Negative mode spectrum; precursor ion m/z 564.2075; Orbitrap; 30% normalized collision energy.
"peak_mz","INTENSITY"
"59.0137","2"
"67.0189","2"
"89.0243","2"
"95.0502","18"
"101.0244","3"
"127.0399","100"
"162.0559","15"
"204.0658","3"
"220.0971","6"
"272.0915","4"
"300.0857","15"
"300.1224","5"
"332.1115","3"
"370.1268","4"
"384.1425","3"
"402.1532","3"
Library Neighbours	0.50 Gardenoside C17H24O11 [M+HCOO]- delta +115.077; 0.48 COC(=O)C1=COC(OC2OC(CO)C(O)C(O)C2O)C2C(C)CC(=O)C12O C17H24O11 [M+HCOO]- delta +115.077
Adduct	[M-H]-
Candidate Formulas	C25H41Cl2N3O5S (+0.7 ppm), C27H35NO12 (-2.0 ppm), C34H32ClF4N (-2.1 ppm), C23H39N3O9S2 (+3.5 ppm); 236 CHNOPSFCl formulas within 5 ppm
Formula	C27H35NO12
Fragments	370.1268 C17H22O9-, 332.1115 C14H20O9-, 300.1224 C17H18NO4-, 272.0915 C15H14NO4-, 220.0971 C12H14NO3-, 162.0559 C9H8NO2-, 127.0399 C6H7O3-, 95.0502 C6H7O-
Class	Terpene glycosides
Smiles	C=CC1C(OC2OC(CO)C(O)C(O)C2O)OC=C(C(=O)OC)C1CC1c2cc(O)c(O)cc2CCN1C(C)=O
Name	Ipecoside
Main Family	Rubiaceae
